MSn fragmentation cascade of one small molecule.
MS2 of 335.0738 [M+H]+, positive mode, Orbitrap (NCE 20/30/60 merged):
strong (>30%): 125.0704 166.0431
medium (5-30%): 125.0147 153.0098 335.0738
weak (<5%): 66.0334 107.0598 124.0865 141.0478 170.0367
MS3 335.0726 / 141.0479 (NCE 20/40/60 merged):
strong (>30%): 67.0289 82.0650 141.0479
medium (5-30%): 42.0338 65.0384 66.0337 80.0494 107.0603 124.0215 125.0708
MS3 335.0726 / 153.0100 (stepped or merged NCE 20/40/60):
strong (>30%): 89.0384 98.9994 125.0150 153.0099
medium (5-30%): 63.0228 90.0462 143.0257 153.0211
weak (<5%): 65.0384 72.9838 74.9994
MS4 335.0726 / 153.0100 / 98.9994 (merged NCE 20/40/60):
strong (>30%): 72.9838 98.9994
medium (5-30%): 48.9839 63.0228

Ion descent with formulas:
C15H16ClN4OS+, minus C7H10N4S gives C8H6ClO+, minus C3H2O gives C5H4Cl+
Formula: C15H15ClN4OS
Smiles: c1c(C)nc(NC(=S)NC(=O)c2ccc(C)cc2Cl)nc1C
